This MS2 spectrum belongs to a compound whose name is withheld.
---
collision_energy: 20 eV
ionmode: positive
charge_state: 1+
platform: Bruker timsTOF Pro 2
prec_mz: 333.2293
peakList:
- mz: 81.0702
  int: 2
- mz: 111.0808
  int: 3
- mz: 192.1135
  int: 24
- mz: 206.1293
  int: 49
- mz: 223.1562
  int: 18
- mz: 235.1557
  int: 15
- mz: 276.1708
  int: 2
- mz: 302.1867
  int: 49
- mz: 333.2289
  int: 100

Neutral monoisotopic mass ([M+H]+): 333.2293 - 1.0073 = 332.2220 Da
15 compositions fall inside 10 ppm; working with C18H28N4O2 (+2.4 ppm; RDBE 7).
Assign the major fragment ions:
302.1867 C17H24N3O2+, loss of methylamine (CH5N)
235.1557 C12H19N4O+, loss of C6H10O
223.1562 C11H19N4O+, loss of C7H10O
206.1293 C11H16N3O+, loss of C7H13NO
192.1135 C10H14N3O+, loss of C8H15NO
Structural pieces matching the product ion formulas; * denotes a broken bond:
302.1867 *CCN(CCC1(*)CCOCC1)C(=O)c1cncnc1C(C)C
235.1557 *CN(CCN(*)C)C(=O)c1cncnc1C(C)C
223.1562 *N(C)CCN(*)C(=O)c1cncnc1C(C)C
Spectrum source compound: CC(C)c1ncncc1C(=O)N1CCN(C)C2(CCOCC2)CC1, C18H28N4O2.
